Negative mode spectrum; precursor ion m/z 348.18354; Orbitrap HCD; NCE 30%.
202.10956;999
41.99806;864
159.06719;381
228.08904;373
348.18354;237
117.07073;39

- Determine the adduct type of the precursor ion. [M-H]-
- Possible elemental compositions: C20H23N5O (+1.6 ppm), C18H28N3O2P (-3.1 ppm), C12H27N7O3S (+3.5 ppm), C12H27F4N5S (-4.3 ppm); 15 CHNOPSFCl formulas within 5 ppm
- Which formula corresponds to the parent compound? C20H23N5O
- Product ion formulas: 228.08904 C11H10N5O-, 202.10956 C10H12N5-, 159.06719 C8H7N4-, 117.07073 C9H9-, 41.99806 CNO-
- Structural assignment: CCC(C(=O)NCCNc1ccc(-n2cccc2)nn1)c1ccccc1
